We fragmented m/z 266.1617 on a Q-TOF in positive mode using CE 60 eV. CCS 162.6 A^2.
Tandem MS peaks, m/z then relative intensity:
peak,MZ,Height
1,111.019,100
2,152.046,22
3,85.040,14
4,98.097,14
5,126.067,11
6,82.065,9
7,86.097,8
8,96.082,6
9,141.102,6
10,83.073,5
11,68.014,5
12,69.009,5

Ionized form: [M+H]+. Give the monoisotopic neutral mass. 265.1539. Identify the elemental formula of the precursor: C12H20N5O2+. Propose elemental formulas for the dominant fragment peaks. 152.046 C6H6N3O2+, 141.102 C7H13N2O+, 126.067 C5H8N3O+, 98.097 C6H12N+, 96.082 C6H10N+, 86.097 C5H12N+, 85.040 C3H5N2O+, 82.065 C5H8N+. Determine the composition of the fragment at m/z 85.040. C3H5N2O+. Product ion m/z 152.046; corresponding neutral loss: C6H14N2. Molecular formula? C12H19N5O2. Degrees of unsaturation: 6. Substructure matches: methoxy; secondary amine; urea; pyrrolidine; pyrimidine. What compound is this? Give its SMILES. COc1cc(NC(=O)NC2CCNC2(C)C)ncn1.
